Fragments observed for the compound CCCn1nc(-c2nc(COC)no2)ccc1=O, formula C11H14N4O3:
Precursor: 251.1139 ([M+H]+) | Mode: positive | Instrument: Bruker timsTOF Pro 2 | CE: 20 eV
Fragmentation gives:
strong (>30%): 123.019 177.042 [C7H5N4O2+] 179.057 [C7H7N4O2+] 251.114 [C11H15N4O3+]
medium (5-30%): 149.046 [C6H5N4O+] 165.066 207.089 [C9H11N4O2+] 221.104 [C10H13N4O2+]
weak (<5%): 83.024 [C3H3N2O+] 95.024 [C4H3N2O+] 136.051 137.036 141.030 152.045 167.046 209.067 [C8H9N4O3+]
